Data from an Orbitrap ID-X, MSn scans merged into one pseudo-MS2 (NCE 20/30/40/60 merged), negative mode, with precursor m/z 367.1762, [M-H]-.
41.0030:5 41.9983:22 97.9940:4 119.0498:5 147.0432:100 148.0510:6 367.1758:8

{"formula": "C20H24N4O3", "fragments": "148.0510 C7H6N3O-, 147.0432 C7H5N3O-, 119.0498 C8H7O-, 41.9983 CNO-, 41.0030 C2HO-", "smiles": "O(CC(=O)NC(C)(C)C)c1ccc(CNc2ccc3[nH]c(=O)[nH]c3c2)cc1"}
